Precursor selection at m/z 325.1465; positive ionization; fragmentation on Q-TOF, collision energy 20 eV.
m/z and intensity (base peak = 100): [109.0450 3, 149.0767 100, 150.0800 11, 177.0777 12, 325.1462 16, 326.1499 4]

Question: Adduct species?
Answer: [M+H]+
Question: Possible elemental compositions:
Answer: C18H17FN4O (+1.8 ppm), C21H16N4 (+5.3 ppm), C20H20O4 (+9.5 ppm); 45 CHNOPSFCl formulas within 10 ppm
Question: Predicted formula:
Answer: C18H17FN4O
Question: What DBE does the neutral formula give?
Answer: 12
Question: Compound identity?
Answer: N-[cyclopropyl(4-fluorophenyl)methyl]-N-methylimidazo[1,2-a]pyrazine-8-carboxamide
Question: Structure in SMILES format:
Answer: CN(C(=O)c1nccn2ccnc12)C(c1ccc(F)cc1)C1CC1
